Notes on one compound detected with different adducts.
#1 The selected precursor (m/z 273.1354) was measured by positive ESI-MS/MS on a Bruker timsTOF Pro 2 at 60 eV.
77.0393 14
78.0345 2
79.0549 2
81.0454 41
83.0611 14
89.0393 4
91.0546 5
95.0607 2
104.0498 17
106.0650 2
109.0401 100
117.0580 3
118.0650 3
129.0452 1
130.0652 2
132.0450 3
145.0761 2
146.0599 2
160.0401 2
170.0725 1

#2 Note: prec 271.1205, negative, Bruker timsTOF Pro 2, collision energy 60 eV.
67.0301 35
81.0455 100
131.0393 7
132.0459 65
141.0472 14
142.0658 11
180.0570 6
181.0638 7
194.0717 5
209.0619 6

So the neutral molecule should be 272.1281 from 273.1354 as [M+H]+, 272.1278 from 271.1205 as [M-H]-.
formula	C14H16N4O2
fragments	from the [M-H]- precursor, 194.0717 C12H8N3-; 180.0570 C11H6N3-; 132.0459 C8H6NO-; 81.0455 C4H5N2-; 67.0301 C3H3N2-
smiles	CNC(=O)c1ccc(C)c(NC(=O)c2cncn2C)c1
name	1-methyl-N-[2-methyl-5-(methylcarbamoyl)phenyl]-1H-imidazole-5-carboxamide
